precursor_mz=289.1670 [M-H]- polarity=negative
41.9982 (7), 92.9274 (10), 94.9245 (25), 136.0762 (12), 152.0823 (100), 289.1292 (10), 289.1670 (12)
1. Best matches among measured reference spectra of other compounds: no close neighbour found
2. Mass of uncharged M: 290.1743
3. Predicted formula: C15H22N4O2
4. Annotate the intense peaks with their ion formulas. 152.0823 C7H10N3O-; 136.0762 C8H10NO-; 41.9982 CNO-
5. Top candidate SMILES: Cc1noc(C)c1C(C)(C)NC(=O)c1cnn(C(C)C)c1
6. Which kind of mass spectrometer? Orbitrap ID-X
7. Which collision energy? NCE 20%
